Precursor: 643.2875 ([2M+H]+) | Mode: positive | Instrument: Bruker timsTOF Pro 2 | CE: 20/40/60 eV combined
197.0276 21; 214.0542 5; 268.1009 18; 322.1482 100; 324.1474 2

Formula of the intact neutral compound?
C17H23NO3S
Substance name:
N,N-dicyclobutyl-3-methanesulfonyl-4-methylbenzamide
Connectivity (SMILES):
Cc1ccc(C(=O)N(C2CCC2)C2CCC2)cc1S(C)(=O)=O
